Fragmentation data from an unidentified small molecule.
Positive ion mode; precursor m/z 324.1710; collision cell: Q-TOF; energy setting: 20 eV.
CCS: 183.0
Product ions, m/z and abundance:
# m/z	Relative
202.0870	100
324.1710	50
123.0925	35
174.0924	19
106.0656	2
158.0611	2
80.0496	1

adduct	[M+H]+
formula	C19H21N3O2
name	3-(2-oxo-1,2,3,4-tetrahydroquinolin-3-yl)-N-[1-(pyridin-4-yl)ethyl]propanamide
smiles	CC(NC(=O)CCC1Cc2ccccc2NC1=O)c1ccncc1
